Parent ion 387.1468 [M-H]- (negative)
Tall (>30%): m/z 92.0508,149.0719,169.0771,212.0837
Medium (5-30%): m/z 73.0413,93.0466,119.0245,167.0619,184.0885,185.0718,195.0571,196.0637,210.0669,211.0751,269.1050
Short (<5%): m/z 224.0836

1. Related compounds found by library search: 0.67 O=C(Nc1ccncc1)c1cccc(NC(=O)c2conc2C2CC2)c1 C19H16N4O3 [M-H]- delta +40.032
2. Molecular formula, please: C22H20N4O3
3. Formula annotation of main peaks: 212.0837 C12H10N3O-; 149.0719 C8H9N2O-; 92.0508 C6H6N-
4. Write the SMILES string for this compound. O=C(Cc1ccccc1)NCC(=O)Nc1cccc(C(=O)Nc2ccccn2)c1
5. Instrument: Bruker timsTOF Pro 2
6. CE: 60 eV
7. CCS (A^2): 202.1
